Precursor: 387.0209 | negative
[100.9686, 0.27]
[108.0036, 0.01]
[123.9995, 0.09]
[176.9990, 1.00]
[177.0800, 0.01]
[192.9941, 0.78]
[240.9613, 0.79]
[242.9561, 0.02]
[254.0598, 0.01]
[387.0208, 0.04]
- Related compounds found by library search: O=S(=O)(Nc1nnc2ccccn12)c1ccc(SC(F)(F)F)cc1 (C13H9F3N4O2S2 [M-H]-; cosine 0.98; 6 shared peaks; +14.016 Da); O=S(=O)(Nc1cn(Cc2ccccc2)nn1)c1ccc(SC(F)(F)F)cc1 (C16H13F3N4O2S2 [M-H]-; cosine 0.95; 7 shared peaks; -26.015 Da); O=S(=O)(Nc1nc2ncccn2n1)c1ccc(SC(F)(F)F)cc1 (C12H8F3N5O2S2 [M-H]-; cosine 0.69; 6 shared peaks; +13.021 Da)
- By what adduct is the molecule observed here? [M-H]-
- Proposed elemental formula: C14H11F3N4O2S2
- Note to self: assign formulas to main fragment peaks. 240.9613 C7H4F3O2S2-; 176.9990 C7H4F3S-; 100.9686 CF3S-
- What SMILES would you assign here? Cc1ccn2c(NS(=O)(=O)c3ccc(SC(F)(F)F)cc3)nnc2c1
- Instrument: Bruker timsTOF Pro 2
- CE: 40 eV
- CCS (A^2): 185.2
